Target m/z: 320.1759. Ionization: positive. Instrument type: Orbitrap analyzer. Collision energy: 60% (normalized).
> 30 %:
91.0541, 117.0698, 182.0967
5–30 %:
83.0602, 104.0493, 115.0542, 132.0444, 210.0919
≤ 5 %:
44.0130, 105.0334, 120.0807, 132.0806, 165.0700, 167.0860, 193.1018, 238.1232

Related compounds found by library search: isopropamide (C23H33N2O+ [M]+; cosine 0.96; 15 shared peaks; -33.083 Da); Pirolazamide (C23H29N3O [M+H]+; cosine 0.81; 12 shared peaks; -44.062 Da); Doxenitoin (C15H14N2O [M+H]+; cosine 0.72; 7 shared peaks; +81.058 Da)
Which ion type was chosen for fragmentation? [M+H]+
Composition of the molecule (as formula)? C20H21N3O
What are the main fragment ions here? 182.0967 C13H12N+, 132.0444 C8H6NO+, 104.0493 C7H6N+
SMILES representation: Cc1nccn1CCC(C(N)=O)(c1ccccc1)c1ccccc1
Identify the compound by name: Imidafenacin
